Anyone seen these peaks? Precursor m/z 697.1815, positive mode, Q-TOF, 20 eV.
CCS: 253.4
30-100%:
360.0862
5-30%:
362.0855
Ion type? [2M+Na]+
Which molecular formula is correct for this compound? C14H18F3NO3S
Formula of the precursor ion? C28H36F6N2NaO6S2+
